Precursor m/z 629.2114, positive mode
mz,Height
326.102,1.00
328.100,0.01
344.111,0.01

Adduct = [2M+Na]+
Formula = C14H19F2NO2S
Instrument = Bruker timsTOF Pro 2
Collision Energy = 20/40/60 eV combined
Ccs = 241.9
